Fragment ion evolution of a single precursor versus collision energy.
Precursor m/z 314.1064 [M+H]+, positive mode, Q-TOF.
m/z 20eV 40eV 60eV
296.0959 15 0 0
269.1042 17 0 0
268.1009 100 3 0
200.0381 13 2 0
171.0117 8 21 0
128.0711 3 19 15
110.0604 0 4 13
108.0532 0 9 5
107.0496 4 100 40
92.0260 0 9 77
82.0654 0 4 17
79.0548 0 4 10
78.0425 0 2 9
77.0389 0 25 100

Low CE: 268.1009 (C13H18NO3S+) most intense. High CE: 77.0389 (C6H5+) most intense.
1. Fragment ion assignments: 296.0959 C14H18NO4S+, 268.1009 C13H18NO3S+, 200.0381 C8H10NO3S+, 171.0117 C7H7O3S+, 128.0711 C6H10NO2+, 110.0604 C6H8NO+, 107.0496 C7H7O+, 92.0260 C6H4O+
2. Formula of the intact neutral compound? C14H19NO5S
3. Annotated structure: COc1cccc(S(=O)(=O)N2CC(C(=O)O)CCC2C)c1
